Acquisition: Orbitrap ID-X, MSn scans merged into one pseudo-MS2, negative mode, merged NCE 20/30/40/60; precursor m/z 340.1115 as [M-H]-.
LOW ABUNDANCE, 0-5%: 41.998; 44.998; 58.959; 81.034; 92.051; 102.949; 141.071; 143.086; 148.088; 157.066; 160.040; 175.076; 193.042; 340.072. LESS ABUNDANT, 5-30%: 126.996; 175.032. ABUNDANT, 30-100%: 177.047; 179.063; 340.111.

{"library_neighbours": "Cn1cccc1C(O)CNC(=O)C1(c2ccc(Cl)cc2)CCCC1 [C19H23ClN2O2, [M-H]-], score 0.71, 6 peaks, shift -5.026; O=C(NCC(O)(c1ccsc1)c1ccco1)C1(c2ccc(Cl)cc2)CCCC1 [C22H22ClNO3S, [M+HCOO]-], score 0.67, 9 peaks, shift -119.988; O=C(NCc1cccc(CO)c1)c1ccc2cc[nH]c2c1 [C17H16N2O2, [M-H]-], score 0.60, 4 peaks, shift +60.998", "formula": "C20H20ClNO2", "diagnostic_ions": "41.998 = cyanate", "smiles": "CC(=O)c1cccc(NC(=O)C2(c3ccc(Cl)cc3)CCCC2)c1", "name": "N-(3-acetylphenyl)-1-(4-chlorophenyl)cyclopentanecarboxamide"}
